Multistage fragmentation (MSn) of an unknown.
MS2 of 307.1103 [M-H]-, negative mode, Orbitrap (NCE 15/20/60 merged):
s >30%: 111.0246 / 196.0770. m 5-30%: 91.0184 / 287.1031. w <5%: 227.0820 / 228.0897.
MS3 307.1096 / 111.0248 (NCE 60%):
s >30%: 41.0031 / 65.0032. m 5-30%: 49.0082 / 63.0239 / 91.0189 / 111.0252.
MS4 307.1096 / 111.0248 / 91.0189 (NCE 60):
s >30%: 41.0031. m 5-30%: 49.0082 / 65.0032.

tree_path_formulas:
C15H16FN2O4-, minus C9H12N2O3 gives C6H4FO-, minus FH gives C6H3O-
Question: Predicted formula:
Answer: C15H17FN2O4
Question: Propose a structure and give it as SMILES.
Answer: c1(C(=O)N(CCC)C2CC(=O)N(C)C2=O)c(O)cccc1F
